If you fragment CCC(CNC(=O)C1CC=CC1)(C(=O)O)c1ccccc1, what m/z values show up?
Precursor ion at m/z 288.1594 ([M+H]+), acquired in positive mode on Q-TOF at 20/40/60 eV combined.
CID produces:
strong (>30%): 242.1548 148.1133
medium (5-30%): 270.1497 131.0866 91.0551
weak (<5%): 194.1186 129.0711 124.0767 116.0628 106.0658 95.0501
Collision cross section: 162.8
